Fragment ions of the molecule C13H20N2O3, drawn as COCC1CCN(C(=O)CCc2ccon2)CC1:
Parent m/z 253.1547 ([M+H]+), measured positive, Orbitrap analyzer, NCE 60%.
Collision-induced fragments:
big peaks (above 30% of base peak) | 96.0440 [C5H6NO+] / 98.0961 [C6H12N+]
mid-size peaks (5-30%) | 41.0384 [C3H5+] / 44.0493 [C2H6N+] / 54.0336 [C3H4N+] / 68.0491 [C4H6N+] / 124.0389 [C6H6NO2+]
small peaks (below 5%) | 42.0337 [C2H4N+] / 56.0492 [C3H6N+] / 69.0696 [C5H9+] / 70.0284 [C3H4NO+] / 130.1223 [C7H16NO+]
